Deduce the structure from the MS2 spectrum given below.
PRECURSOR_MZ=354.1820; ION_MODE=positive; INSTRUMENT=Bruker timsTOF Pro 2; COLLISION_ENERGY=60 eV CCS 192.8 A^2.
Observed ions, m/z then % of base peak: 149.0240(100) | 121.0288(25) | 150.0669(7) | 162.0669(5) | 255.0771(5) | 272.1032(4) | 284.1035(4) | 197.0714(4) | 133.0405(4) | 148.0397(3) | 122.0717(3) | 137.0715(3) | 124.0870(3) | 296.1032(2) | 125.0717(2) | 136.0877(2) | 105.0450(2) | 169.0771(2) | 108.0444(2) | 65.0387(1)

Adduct [M+H]+ -> M = 354.1820 - 1.0073 = 353.1747 Da
Exam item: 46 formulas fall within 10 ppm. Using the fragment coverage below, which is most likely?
C20H23N3O3 +2.2 ppm, 100%
C14H24N7O2P +5.1 ppm, 98%
C13H20FN9O2 +6.6 ppm, 98%
Since C20H23N3O3 explains more fragment intensity than any rival, it was chosen (+2.2 ppm, RDBE 11).
So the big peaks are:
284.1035 C15H14N3O3+, loss of C5H10
272.1032 C14H14N3O3+, loss of C6H10
255.0771 C14H11N2O3+, loss of C6H13N
162.0669 C8H8N3O+, loss of C12H16O2
150.0669 C7H8N3O+, loss of C13H16O2
149.0240 C8H5O3+, loss of C12H19N3
121.0288 C7H5O2+, loss of C13H19N3O
Product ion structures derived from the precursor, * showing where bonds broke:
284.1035 *CN(*)c1ncc(NC(=O)c2ccc3c(c2)OCO3)cc1C
272.1032 *N(*)c1ncc(NC(=O)c2ccc3c(c2)OCO3)cc1C
255.0771 *c1ncc(NC(=O)c2ccc3c(c2)OCO3)cc1C
149.0240 *C(=O)c1ccc2c(c1)OCO2
Final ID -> c1cc2c(cc1C(=O)Nc1cnc(N3CCCCC3C)c(C)c1)OCO2 | C20H23N3O3
